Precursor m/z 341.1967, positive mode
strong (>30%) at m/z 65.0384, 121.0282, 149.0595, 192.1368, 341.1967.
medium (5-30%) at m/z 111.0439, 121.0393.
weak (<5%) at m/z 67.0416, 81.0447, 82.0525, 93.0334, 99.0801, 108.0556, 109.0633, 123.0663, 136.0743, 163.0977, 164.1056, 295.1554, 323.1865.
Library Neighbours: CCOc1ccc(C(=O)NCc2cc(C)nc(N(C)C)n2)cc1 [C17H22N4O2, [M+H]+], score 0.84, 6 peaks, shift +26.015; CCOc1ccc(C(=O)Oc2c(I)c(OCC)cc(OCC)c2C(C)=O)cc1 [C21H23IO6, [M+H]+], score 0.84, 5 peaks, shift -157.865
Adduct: [M+H]+
Candidate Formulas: C19H24N4O2 (-1.5 ppm), C11H26ClFN8O (-2.3 ppm), C16H30F2O3S (+3.1 ppm); 20 CHNOPSFCl formulas within 5 ppm
Formula: C19H24N4O2
Fragments: 192.1368 C10H16N4+, 149.0595 C9H9O2+, 121.0393 C6H5N2O+, 121.0282 C7H5O2+, 65.0384 C5H5+
Smiles: CCOc1ccc(C(=O)NCc2ccnc(N3CCCCC3)n2)cc1
Instrument: Orbitrap ID-X, MSn scans merged into one pseudo-MS2
Collision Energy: stepped or merged NCE 20/40/45/60
